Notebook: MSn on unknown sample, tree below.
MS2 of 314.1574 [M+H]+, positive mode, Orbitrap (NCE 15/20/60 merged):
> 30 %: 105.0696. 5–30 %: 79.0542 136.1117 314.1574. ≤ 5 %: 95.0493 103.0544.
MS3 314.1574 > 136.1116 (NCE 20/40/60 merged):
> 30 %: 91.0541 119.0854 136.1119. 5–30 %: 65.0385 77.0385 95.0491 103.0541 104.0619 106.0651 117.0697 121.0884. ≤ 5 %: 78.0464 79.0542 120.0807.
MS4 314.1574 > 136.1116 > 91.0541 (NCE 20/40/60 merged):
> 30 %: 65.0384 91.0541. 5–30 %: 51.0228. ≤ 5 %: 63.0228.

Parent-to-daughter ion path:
C19H24NOS+ -(C10H10OS)-> C9H14N+ -(C2H7N)-> C7H7+
Q: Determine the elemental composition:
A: C19H23NOS
Q: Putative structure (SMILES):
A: Cc1cc(C)c(NC(=O)CSCc2ccccc2C)c(C)c1
